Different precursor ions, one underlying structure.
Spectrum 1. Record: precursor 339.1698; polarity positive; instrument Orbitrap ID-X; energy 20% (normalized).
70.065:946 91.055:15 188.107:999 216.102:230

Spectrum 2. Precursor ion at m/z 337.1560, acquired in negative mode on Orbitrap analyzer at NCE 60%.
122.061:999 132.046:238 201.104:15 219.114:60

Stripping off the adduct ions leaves 338.1625 from 339.1698 as [M+H]+; 338.1633 from 337.1560 as [M-H]-.
FORMULA	C20H22N2O3
FRAGMENTS	from the [M+H]+ precursor, 216.102 C13H14NO2+, 188.107 C12H14NO+, 70.065 C4H8N+
SMILES	Cc1ccc(NC(=O)C2CCCN2C(=O)Cc2ccccc2)c(O)c1
